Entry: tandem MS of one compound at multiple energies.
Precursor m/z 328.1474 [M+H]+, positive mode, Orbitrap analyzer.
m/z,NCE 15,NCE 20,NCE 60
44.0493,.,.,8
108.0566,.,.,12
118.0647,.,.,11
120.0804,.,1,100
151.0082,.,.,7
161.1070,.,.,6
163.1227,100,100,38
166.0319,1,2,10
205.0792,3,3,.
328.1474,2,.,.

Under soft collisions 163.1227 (C10H15N2+) leads; under hard collisions 120.0804 (C8H10N+) leads.
What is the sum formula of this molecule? C18H21N3OS
Compound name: N-(4-methoxyphenyl)-4-phenylpiperazine-1-carbothioamide
Q: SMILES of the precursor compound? COc1ccc(NC(=S)N2CCN(c3ccccc3)CC2)cc1
